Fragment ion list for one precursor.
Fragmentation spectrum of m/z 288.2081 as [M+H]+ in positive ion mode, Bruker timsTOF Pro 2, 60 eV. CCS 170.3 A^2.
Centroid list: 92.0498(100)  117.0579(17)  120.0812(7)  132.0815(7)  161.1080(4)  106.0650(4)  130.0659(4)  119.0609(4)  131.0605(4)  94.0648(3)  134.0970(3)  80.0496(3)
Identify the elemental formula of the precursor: C17H26N3O+
Which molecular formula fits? C17H25N3O
Compute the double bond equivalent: 7
Inferred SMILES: CC1CCCN(C(=O)CN(Cc2ccccn2)C2CC2)C1
Best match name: 2-{cyclopropyl[(pyridin-2-yl)methyl]amino}-1-(3-methylpiperidin-1-yl)ethan-1-one
